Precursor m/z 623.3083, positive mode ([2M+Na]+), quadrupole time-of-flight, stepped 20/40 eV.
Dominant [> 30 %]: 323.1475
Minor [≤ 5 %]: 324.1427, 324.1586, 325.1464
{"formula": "C16H20N4O2", "fragments": "323.1475 C16H20N4NaO2+"}
